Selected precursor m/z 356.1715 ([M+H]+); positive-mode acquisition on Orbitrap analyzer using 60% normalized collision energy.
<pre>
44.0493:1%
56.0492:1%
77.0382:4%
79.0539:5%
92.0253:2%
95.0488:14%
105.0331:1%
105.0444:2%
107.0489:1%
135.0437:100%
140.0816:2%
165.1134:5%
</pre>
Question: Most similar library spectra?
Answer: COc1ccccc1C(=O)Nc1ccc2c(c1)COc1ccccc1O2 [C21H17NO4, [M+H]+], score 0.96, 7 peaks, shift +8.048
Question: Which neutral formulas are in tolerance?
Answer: C18H21N5O3 (-0.6 ppm), C18H29NO2S2 (+0.7 ppm), C14H25F3N3O2P (+1.6 ppm), C13H30ClN5S2 (+3.1 ppm), C13H24F3N5OS (-3.2 ppm); 22 CHNOPSFCl formulas within 5 ppm
Question: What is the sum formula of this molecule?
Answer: C18H21N5O3
Question: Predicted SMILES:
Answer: COc1ccccc1C(=O)NCC(=O)N1CCn2c(nnc2C2CC2)C1
